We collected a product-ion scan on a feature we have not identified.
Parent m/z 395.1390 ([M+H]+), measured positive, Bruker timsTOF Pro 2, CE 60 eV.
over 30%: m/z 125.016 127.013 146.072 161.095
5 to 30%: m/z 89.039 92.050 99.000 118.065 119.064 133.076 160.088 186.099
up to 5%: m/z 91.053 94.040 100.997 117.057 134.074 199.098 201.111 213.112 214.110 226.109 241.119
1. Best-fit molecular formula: C20H19ClN6O
2. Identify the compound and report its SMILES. c12c(C(=O)Nc3ccnn3Cc3cccc(Cl)c3)cc(C)nc1n(C)nc2C
3. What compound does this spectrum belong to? N-{1-[(3-chlorophenyl)methyl]-1H-pyrazol-5-yl}-1,3,6-trimethyl-1H-pyrazolo[3,4-b]pyridine-4-carboxamide
